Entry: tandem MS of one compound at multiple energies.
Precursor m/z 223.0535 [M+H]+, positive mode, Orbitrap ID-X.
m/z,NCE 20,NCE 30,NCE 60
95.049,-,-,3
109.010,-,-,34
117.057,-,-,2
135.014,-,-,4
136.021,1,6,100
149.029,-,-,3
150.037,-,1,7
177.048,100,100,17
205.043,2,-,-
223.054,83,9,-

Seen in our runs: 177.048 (C9H9N2S+) tops the low-energy scan, 136.021 (C7H6NS+) tops the high-energy scan.
1. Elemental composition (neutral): C10H10N2O2S
2. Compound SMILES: CN(CC(=O)O)c1nc2ccccc2s1
